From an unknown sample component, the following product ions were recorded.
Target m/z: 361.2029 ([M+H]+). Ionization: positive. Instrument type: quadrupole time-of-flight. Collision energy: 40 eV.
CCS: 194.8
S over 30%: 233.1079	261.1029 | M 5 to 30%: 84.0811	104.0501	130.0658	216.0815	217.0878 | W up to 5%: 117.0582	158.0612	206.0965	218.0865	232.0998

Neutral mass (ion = [M+H]+): 361.2029 - 1.0073 = 360.1956 Da.
Of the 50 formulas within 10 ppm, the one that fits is C22H24N4O (+1.7 ppm, RDBE 13).
Peak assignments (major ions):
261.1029 C17H13N2O+, loss of C5H12N2
233.1079 C16H13N2+, loss of C6H12N2O
217.0878 C16H11N+, loss of C6H14N3O
216.0815 C16H10N+, loss of C6H15N3O
84.0811 C5H10N+, loss of C17H15N3O; tetrahydropyridinium (piperidine type)
Fragmentation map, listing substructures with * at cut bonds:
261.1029 *C(=O)c1cn(-c2ccccc2)nc1-c1ccccc1C
233.1079 *c1cn(-c2ccccc2)nc1-c1ccccc1C
84.0811 *C1CCCNC1
The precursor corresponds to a C22H24N4O species with structure Cc1ccccc1-c1nn(-c2ccccc2)cc1C(=O)NC1CCCNC1.
Positional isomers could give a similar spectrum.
